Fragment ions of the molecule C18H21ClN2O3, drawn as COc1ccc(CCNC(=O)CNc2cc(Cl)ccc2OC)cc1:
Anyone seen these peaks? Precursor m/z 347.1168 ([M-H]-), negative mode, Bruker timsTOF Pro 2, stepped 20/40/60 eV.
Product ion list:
STRONG (over 30%): 213.044, 347.117
MEDIUM (5 to 30%): 154.007, 181.018, 195.033, 198.020, 315.091, 332.093
Ion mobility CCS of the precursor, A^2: 188.2
